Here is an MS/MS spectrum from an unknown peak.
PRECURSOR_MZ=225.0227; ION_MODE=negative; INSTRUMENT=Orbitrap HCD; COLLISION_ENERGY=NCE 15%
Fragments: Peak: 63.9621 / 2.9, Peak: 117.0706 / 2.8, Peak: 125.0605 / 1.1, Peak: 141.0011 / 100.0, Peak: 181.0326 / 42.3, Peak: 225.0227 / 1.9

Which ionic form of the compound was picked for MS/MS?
[M-H]-
Determine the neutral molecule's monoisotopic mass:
226.0300
What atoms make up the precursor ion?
C10H9O4S-
Which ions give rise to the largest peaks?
181.0326 C9H9O2S-, 141.0011 C6H5O2S-
Determine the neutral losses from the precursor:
CO2 (carbon dioxide) to 181.0326
What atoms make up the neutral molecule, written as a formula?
C10H10O4S
Substructures:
carboxylic acid; sulfone; benzene ring
Translate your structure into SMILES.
c1ccc(S(=O)(=O)C2(C(=O)O)CC2)cc1
